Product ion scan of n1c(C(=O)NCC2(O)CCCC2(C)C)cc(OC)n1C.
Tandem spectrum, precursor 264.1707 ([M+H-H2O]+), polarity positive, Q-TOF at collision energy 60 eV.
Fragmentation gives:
79.055 31
81.045 37
96.032 189
124.027 669
139.051 999
CCS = 164.5
